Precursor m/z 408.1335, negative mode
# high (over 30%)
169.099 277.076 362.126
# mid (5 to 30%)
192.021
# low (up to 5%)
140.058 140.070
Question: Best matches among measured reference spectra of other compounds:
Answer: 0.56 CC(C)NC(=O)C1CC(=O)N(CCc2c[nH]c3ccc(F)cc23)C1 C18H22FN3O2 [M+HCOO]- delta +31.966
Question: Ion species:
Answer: [M+HCOO]-
Question: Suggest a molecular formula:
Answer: C18H22ClN3O3
Question: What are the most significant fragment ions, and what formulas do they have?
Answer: 362.126 C18H21ClN3O3-; 277.076 C14H14ClN2O2-; 169.099 C8H13N2O2-
Question: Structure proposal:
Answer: c1cccc(Cl)c1-c1noc(C)c1C(=O)N(CC)CC(=O)NC(C)C
Question: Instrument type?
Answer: Bruker timsTOF Pro 2
Question: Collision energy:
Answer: 20 eV
Question: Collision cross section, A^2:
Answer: 192.4
